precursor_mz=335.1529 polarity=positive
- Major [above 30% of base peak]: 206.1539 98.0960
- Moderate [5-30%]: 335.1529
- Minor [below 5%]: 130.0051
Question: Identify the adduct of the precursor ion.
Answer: [M+H]+
Question: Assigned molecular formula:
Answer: C18H23ClN2O2
Question: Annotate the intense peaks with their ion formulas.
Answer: 206.1539 C13H20NO+, 98.0960 C6H12N+
Question: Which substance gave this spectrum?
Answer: 3-chloro-4-{[1-(cyclohex-3-ene-1-carbonyl)piperidin-4-yl]methoxy}pyridine
Question: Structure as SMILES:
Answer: O=C(C1CC=CCC1)N1CCC(COc2ccncc2Cl)CC1
Question: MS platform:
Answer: Orbitrap ID-X
Question: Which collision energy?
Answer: NCE 15%
